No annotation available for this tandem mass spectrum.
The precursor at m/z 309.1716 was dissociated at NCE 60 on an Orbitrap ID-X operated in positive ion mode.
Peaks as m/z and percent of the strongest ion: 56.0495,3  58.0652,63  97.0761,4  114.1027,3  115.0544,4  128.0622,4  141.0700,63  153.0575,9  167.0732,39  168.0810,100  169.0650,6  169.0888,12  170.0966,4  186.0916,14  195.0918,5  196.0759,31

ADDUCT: [M+H]+
NEUTRAL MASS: 308.1637
PRECURSOR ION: C18H21N4O+
FORMULA: C18H20N4O
SMILES: CNC(C)Cc1noc(-c2ccc(-c3ccccc3)nc2C)n1
